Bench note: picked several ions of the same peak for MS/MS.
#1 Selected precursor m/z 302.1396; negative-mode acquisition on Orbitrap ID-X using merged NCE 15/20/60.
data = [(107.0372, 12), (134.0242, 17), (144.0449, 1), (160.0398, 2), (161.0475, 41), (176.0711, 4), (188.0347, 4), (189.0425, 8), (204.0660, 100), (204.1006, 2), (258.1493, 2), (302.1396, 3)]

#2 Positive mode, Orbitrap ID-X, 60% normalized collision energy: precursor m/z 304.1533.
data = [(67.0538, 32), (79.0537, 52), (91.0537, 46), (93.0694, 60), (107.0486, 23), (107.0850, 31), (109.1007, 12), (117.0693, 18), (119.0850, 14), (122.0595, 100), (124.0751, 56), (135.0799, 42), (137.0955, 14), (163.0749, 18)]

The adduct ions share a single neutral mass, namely 303.1469 from 302.1396 as [M-H]-; 303.1460 from 304.1533 as [M+H]+.
Identify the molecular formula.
C17H21NO4
Fragment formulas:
from the [M-H]- precursor, 204.0660 C11H10NO3-, 189.0425 C10H7NO3-, 161.0475 C9H7NO2-, 134.0242 C7H4NO2-, 107.0372 C6H5NO-
Proper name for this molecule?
N-(4-methoxyphenyl)-2-oxo-1-oxaspiro[4.5]decane-4-carboxamide
Structure, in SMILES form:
COc1ccc(NC(=O)C2CC(=O)OC23CCCCC3)cc1
